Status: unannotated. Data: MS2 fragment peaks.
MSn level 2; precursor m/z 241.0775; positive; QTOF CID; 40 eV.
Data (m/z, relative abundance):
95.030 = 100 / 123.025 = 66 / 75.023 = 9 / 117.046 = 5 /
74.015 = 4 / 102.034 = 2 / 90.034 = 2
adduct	[M+H]+
formula	C14H9FN2O
smiles	N#Cc1cccc(NC(=O)c2cccc(F)c2)c1
name	N-(3-cyanophenyl)-3-fluorobenzamide
